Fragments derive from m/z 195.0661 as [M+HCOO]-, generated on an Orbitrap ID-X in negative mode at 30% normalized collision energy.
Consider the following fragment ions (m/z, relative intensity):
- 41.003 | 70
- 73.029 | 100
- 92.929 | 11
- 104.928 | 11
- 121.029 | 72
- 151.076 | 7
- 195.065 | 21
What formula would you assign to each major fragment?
151.076 C9H11O2-, 121.029 C7H5O2-
What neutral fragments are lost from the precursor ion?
C3H6O2 (C3H6O2 (methyl acetate or propionic acid)) to 121.029
Molecular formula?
C9H10O2
Compute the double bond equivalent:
5
Groups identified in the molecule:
phenol, benzene ring
Identified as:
4-Allylpyrocatechol
Identify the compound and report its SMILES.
C=CCc1ccc(O)c(O)c1
Organism(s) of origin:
Piper betle, Dracaena draco, Dracaena cambodiana, Piper retrofractum
